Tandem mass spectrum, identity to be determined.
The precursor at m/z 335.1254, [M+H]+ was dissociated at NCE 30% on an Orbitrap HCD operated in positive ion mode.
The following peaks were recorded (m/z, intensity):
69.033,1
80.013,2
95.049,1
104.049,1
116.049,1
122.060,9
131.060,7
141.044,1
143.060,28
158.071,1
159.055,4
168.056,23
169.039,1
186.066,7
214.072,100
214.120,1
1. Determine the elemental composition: C17H14N6O2
2. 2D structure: n1cn(Cc2cnoc2C2CC2)c(=O)c2nnn(-c3ccccc3)c12
